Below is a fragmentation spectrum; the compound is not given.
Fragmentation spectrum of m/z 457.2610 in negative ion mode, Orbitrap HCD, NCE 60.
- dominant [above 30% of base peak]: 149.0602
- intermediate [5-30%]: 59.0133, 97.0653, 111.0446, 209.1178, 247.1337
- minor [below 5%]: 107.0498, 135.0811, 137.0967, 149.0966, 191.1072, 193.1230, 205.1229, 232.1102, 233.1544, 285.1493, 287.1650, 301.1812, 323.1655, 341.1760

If [M-H]- is correct, the neutral compound is 457.2610 + 1.0073 = 458.2683 Da.
54 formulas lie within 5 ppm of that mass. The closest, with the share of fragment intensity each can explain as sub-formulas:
C25H35FN4O3 -2.3 ppm, 99%
C27H38O6 +3.1 ppm, 100%
C26H39N2O3P -3.4 ppm, 99%
Preferred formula C27H38O6 -- +3.1 ppm, RDBE 9, strongest fragment support.
Identify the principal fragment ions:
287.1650 C18H23O3-, loss of C9H14O3
247.1337 C15H19O3-, loss of C12H18O3
209.1178 C12H17O3-, loss of C15H20O3
149.0602 C9H9O2-, loss of C18H28O4
111.0446 C6H7O2-, loss of C21H30O4
97.0653 C6H9O-, loss of C21H28O5
59.0133 C2H3O2-, loss of C25H34O4; acetate or sugar cross-ring ion
Bond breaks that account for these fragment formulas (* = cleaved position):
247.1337 *CC(=O)C1=C(*)C(O)CC2C(C)(C)C(=O)CCC12C
209.1178 *C1(C)C(=O)CC(C(C)CCC(=O)O)C1(*)C
111.0446 *C(*)C(C)CCC(=O)O
97.0653 *CCC(=O)C(*)(C)C
Answer: lucidenic acid A; C27H38O6; CC(CCC(=O)O)C1CC(=O)C2(C)C3=C(C(=O)CC12C)C1(C)CCC(=O)C(C)(C)C1CC3O
Natural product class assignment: Terpenoids / Triterpenoids / Lanostane, Tirucallane and Euphane triterpenoids
